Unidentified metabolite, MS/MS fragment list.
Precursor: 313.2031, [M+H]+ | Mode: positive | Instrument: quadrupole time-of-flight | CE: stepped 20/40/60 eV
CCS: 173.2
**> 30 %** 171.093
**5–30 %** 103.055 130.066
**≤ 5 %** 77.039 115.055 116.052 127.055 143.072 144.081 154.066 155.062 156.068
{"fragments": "171.093 C11H11N2+, 154.066 C11H8N+", "formula": "C18H24N4O", "smiles": "Cn1cc(CN(CC(N)=O)C2CCCC2)c(-c2ccccc2)n1"}
